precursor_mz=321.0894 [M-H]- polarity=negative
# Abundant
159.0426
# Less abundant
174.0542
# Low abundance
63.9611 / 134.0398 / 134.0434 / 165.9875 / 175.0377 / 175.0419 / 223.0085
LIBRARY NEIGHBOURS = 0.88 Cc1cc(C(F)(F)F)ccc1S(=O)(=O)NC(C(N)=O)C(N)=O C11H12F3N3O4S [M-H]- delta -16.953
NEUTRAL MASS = 322.0963
FORMULA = C13H17F3N2O2S
FRAGMENTS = 159.0426 C8H6F3-
GROUPS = primary amine, sulfonamide, benzene ring, trifluoromethyl
SMILES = Cc1ccc(S(=O)(=O)NC(CN)C2CC2)cc1C(F)(F)F
NAME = N-(2-amino-1-cyclopropylethyl)-4-methyl-3-(trifluoromethyl)benzene-1-sulfonamide
INSTRUMENT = Bruker timsTOF Pro 2
COLLISION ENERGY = 60 eV
CCS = 166.7
